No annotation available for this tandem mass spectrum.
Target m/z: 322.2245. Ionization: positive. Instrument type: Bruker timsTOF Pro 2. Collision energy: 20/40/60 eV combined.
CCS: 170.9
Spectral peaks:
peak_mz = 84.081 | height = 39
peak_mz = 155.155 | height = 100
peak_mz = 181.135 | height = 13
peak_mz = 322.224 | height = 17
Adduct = [M+H]+
Neutral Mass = 321.2165
Formula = C16H27N5O2
Groups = tertiary amine; urea; pyrrolidine
Smiles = C(CCNC(=O)N1CCC(CN2CCCC2)C1)c1nc(C)no1
